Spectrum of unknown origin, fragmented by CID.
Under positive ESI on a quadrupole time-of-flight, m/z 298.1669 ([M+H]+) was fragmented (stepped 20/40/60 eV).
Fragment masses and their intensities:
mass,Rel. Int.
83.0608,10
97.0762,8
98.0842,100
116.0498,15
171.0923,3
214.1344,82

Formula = C16H19N5O
Smiles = Cc1noc(C2CN(Cc3ccccc3C#N)CCN2C)n1
